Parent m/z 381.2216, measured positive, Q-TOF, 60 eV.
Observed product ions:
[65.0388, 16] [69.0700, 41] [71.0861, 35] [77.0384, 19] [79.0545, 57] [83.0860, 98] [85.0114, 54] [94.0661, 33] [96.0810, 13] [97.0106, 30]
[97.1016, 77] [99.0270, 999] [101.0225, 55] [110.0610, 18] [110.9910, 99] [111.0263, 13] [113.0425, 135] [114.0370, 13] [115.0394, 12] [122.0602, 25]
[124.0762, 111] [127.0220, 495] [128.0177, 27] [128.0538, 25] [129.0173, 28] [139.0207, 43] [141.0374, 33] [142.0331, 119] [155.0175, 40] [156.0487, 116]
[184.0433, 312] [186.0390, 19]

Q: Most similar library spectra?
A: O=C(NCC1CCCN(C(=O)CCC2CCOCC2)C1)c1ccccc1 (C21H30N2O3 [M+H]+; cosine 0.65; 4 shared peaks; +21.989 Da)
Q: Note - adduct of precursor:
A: [M+H]+
Q: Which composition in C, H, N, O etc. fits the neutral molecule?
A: C20H32N2O3S
Q: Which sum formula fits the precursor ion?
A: C20H33N2O3S+
Q: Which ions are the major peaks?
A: 184.0433 C8H10NO2S+; 142.0331 C6H8NOS+; 127.0220 C6H7OS+; 113.0425 C6H9S+; 99.0270 C5H7S+
Q: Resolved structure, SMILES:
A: C1(=O)N(CC(=O)NC2CCC(C(C)(C)CC)CC2)C(=O)CC12CCSC2
